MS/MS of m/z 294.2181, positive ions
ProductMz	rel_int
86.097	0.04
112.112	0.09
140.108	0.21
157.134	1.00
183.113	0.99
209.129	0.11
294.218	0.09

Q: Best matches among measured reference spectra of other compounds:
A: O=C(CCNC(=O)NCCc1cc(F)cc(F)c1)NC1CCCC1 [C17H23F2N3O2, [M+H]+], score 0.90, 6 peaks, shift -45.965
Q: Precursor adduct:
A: [M+H]+
Q: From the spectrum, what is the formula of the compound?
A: C16H27N3O2
Q: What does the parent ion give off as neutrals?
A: C5H11N (piperidine) to 209.129
Q: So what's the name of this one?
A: 3-[2-(cyclopent-1-en-1-yl)ethyl]-1-[3-oxo-3-(piperidin-1-yl)propyl]urea
Q: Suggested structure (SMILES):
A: O=C(NCCC(=O)N1CCCCC1)NCCC1=CCCC1
Q: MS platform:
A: Bruker timsTOF Pro 2
Q: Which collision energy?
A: 20 eV
Q: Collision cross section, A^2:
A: 177.7
